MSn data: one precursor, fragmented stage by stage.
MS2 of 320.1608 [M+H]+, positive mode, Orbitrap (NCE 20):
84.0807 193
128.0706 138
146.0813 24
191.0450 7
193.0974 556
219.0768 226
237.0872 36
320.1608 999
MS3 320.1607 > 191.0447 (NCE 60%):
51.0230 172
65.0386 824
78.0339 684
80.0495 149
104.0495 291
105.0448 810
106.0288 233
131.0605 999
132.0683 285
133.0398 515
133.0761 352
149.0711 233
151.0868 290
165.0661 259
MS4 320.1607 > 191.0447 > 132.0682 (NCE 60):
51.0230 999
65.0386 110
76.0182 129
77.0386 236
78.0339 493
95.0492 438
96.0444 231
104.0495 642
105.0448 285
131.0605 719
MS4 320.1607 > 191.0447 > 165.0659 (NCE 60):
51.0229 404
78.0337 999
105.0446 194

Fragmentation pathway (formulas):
C16H22N3O4+ -(C7H15NO)-> C9H7N2O3+
formula	C16H21N3O4
smiles	COC(=O)c1cnc2c(c1)CCCN2C(=O)N1CCCC(O)C1
